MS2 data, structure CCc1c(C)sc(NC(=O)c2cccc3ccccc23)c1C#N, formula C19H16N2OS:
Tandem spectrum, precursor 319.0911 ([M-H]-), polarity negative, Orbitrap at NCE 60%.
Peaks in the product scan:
41.9980|77 = CNO-
57.9751|43
65.0139|773
70.9955|30
103.0294|31
115.0295|130
122.0063|34 = C6H4NS-
130.0528|39
131.0607|39
136.0220|21 = C7H6NS-
149.0170|999 = C7H5N2S-
163.0327|67 = C8H7N2S-
164.0405|564 = C8H8N2S-
166.0323|34 = C8H8NOS-
187.0214|21
304.0666|41 = C18H12N2OS-
319.0901|141 = C19H15N2OS-
